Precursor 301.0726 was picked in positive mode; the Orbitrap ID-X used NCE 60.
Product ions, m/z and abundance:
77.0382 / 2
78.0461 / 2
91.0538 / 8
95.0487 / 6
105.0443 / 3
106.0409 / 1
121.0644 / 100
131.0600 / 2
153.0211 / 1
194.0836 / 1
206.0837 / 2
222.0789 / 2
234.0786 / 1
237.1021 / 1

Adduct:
[M+H]+
State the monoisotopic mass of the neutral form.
300.0666
What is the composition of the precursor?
C16H14ClN2O2+
Formula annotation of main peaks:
121.0644 C8H9O+; 95.0487 C6H7O+; 91.0538 C7H7+
Assign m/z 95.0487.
C6H7O+
The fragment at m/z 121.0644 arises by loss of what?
C8H5ClN2O
Q: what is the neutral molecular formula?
C16H13ClN2O2
Calculate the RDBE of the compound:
11
Structural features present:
ketone, methoxy, benzene ring, imidazole, aryl chloride
Q: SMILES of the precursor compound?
COc1ccc(C(=O)Cn2c(Cl)nc3ccccc32)cc1
